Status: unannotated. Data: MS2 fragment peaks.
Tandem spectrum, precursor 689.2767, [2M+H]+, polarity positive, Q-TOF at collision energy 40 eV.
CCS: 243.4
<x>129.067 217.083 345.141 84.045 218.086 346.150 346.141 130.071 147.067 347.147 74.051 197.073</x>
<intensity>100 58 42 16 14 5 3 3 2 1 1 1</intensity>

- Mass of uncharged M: 344.1336
- Which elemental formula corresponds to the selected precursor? C38H37F4N4O4+
- Identify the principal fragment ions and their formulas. 345.141 C19H19F2N2O2+; 217.083 C14H11F2+; 129.067 C5H9N2O2+
- Fragment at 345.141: C19H19F2N2O2+
- Chemical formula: C19H18F2N2O2
- RDBE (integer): 11
- Which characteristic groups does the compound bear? amide, lactam, benzene ring, aryl fluoride
- Candidate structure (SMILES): c1ccc(F)cc1C(Cc1cccc(F)c1)NC(=O)C1CCC(=O)N1
